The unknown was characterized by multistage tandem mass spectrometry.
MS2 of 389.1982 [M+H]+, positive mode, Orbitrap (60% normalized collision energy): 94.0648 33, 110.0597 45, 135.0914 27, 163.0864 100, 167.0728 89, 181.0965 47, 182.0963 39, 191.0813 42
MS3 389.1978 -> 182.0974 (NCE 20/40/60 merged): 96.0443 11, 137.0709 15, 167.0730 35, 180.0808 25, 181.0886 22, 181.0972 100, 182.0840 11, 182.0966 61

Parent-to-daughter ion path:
C23H25N4O2+ -(C10H13N3O2)-> C13H12N+
1. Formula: C23H24N4O2
2. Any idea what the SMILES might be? Cc1ccc(Cc2ccccn2)cc1NC(=O)c1cncc(N2CCOCC2)c1
